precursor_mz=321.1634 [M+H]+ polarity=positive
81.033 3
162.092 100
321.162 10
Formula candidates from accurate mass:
C17H24N2O2S (+0.9 ppm), C16H26ClFO3 (+2.1 ppm), C13H24N2O7 (-7.0 ppm); 35 CHNOPSFCl formulas within 10 ppm
Molecular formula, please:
C17H24N2O2S
Exercise: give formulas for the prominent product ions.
162.092 C10H12NO+
Number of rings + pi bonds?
7
Translate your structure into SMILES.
Cc1cc(C(=O)N2CCSC3COCCC32)c(C)n1C1CC1
Which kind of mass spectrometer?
Bruker timsTOF Pro 2
CE:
20 eV
CCS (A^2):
176.2
